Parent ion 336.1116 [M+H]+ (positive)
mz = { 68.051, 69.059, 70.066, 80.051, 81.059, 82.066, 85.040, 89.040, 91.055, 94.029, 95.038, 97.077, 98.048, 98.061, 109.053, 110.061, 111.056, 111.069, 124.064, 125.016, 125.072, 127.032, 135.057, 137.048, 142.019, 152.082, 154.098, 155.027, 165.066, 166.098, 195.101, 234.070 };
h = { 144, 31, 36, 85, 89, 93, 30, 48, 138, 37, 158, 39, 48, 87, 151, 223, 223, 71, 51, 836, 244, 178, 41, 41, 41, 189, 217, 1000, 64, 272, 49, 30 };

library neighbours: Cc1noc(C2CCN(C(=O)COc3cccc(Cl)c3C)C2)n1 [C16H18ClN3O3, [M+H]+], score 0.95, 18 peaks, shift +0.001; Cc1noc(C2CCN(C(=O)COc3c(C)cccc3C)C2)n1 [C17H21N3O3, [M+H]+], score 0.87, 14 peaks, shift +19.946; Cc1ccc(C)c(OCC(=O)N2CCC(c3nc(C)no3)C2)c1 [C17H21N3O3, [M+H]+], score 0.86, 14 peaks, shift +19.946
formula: C16H18ClN3O3
precursor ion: C16H19ClN3O3+
diagnostic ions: 125.016 = chlorobenzyl
rdbe: 9
smiles: Cc1noc(C2CCN(C(=O)COc3ccc(Cl)cc3C)C2)n1
instrument: Bruker timsTOF Pro 2
collision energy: 40 eV
ccs: 182.2
